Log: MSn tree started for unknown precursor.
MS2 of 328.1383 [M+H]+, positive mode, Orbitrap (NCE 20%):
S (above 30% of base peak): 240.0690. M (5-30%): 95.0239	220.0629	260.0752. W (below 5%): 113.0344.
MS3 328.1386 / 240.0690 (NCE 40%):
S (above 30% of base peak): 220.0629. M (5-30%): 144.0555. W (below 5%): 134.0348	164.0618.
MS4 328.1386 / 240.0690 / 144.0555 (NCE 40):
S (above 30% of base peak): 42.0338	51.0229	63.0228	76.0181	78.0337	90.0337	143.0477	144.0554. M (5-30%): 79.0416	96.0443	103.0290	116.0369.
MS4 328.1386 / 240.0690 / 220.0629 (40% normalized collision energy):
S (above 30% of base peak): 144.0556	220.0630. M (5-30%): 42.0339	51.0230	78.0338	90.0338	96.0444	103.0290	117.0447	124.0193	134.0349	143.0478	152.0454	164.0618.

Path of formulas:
C14H17F3N5O+, minus C5H9F gives C9H8F2N5O+, minus CH2F2N2O gives C8H6N3+
C14H17F3N5O+, minus C5H9F gives C9H8F2N5O+, minus FH gives C9H7FN5O+
1. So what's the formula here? C14H16F3N5O
2. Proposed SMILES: Cn1cc(NC(=O)c2ccnn2C2CCCC2)c(C(F)(F)F)n1
